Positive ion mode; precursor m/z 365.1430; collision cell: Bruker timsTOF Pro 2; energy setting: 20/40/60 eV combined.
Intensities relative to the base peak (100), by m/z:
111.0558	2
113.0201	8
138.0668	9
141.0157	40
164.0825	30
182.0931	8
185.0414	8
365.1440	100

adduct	[M+H]+
neutral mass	364.1347
precursor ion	C17H19F2N4O3+
fragments	185.0414 C9H7F2O2+, 141.0157 C7H3F2O+, 113.0201 C6H3F2+
formula	C17H18F2N4O3
rdbe	10
groups	amide, aniline nitrogen, benzene ring, morpholine, aryl fluoride
smiles	Cn1ccnc(NCC2CN(C(=O)c3cccc(F)c3F)CCO2)c1=O
